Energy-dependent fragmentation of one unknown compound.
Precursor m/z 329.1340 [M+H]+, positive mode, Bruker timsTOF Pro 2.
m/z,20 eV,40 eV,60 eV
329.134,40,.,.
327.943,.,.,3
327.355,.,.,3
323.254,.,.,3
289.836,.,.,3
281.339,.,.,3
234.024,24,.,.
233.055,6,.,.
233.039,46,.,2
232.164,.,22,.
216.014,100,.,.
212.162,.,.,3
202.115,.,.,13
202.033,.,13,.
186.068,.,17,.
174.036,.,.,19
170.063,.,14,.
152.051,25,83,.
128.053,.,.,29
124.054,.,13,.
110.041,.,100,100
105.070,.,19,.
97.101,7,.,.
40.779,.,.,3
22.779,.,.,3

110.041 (C6H5FN+) becomes the base peak at high energy, while 216.014 (C8H7FNO3S+) holds that role at low energy.
Fragments	234.024 C11H8NO3S+, 233.039 C8H10FN2O3S+, 216.014 C8H7FNO3S+, 202.033 C8H9FNO2S+, 152.051 C8H7FNO+, 128.053 C6H10NS+, 110.041 C6H5FN+
Formula	C15H21FN2O3S
Name	N-(2-fluoro-5-{[(1r,4r)-4-methylcyclohexyl]sulfamoyl}phenyl)acetamide
Smiles	CC(=O)Nc1cc(S(=O)(=O)NC2CCC(C)CC2)ccc1F
